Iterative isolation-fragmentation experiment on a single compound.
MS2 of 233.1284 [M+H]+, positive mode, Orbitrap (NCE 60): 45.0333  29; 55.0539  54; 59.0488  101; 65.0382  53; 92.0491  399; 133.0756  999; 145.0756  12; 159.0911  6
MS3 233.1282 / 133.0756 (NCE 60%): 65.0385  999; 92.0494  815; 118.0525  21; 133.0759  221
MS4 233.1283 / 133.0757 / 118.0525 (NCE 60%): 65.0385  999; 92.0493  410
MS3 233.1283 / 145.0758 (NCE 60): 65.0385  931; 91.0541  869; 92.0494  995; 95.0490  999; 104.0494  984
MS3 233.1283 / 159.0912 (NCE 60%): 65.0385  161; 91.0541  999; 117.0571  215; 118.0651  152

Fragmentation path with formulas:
C13H17N2O2+, minus C5H8O2 gives C8H9N2+, minus CH3 gives C7H6N2+
C13H17N2O2+, minus C4H8O2 gives C9H9N2+
C13H17N2O2+, minus C3H6O2 gives C10H11N2+
- Formula: C13H16N2O2
- In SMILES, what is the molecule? Cc1nc2ccccc2n1C(C(=O)O)C(C)C
